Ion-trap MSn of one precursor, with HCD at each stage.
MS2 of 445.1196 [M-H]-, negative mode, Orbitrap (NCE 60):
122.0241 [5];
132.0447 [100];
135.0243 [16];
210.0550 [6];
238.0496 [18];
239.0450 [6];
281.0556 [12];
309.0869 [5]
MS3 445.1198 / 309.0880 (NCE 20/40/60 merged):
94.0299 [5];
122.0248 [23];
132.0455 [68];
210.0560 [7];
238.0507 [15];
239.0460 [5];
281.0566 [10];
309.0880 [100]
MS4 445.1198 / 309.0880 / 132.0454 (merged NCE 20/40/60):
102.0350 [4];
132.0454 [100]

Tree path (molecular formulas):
C25H18FN2O5-, minus C8H5FO gives C17H13N2O4-, minus C9H7NO3 gives C8H6NO-
Q: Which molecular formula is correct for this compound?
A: C25H19FN2O5
Q: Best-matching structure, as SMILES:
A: O=C(Cc1ccc(F)cc1)Nc1c(C(=O)Nc2ccc3c(c2)OCCO3)oc2ccccc12
